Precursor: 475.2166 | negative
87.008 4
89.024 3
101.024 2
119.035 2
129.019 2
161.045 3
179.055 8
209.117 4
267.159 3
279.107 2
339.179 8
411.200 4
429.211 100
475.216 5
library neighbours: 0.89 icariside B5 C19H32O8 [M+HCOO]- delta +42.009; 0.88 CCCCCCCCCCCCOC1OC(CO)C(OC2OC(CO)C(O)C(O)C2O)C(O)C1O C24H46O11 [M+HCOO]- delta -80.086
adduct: [M+HCOO]-
neutral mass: 430.2203
formula: C21H34O9
fragments: 429.211 C21H33O9-, 339.179 C18H27O6-, 179.055 C6H11O6-
np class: Terpenoids; Sesquiterpenoids
groups: ketone, alcohol, glycoside
smiles: CC1=C2CC(O)(C(C)(C)O)C(OC3OC(CO)C(O)C(O)C3O)CC(C)C2CC1=O
instrument: Orbitrap ID-X
collision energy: NCE 15
